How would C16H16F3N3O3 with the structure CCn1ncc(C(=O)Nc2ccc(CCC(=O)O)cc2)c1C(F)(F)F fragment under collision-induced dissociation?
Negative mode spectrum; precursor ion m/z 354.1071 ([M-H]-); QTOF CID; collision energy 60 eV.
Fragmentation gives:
68.997:85 106.004:464 118.030:79 123.037:218 134.009:70 135.016:51 138.011:999 163.050:314
CCS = 173.6
